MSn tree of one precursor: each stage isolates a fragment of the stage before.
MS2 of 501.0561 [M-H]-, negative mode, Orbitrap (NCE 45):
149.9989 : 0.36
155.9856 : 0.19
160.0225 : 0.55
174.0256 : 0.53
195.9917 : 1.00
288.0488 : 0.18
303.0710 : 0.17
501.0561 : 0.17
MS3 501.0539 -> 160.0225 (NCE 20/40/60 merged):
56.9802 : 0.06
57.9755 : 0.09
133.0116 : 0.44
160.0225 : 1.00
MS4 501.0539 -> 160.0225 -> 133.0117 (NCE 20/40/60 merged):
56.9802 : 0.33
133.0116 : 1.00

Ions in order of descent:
C24H14ClN6O3S- -(C15H8ClN5O3)-> C9H6NS- -(CHN)-> C8H5S-
Formula: C24H15ClN6O3S. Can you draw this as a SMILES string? O=c1c(N=Nc2ccc(Cl)c([N+](=O)[O-])c2)c(-c2ccccc2)[nH]n1-c1nc(-c2ccccc2)cs1.
